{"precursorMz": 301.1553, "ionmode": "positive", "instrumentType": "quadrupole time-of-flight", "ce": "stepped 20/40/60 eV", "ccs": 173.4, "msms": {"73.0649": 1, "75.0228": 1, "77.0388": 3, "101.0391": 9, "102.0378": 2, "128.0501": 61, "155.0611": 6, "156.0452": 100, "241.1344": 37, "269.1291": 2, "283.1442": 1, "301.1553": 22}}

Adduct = [M+H]+
Formula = C17H20N2O3
Smiles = COC(=O)C(NC(=O)c1cccc2cccnc12)C(C)(C)C
